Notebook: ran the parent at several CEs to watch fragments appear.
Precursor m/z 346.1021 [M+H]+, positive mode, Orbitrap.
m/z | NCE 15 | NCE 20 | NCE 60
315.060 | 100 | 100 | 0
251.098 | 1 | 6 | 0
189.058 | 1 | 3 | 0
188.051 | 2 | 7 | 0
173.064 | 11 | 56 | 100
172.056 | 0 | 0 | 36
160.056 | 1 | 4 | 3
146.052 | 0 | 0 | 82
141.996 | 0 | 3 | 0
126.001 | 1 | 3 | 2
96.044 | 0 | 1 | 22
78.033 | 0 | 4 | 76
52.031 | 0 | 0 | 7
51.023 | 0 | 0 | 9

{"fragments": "315.060 C16H12FN2O2S+; 172.056 C11H7FN+; 78.033 C5H4N+", "formula": "C17H16FN3O2S", "class": "Substituted pyrroles", "smiles": "CNCc1cc(-c2ccccc2F)n(S(=O)(=O)c2cccnc2)c1", "name": "Vonoprazan"}
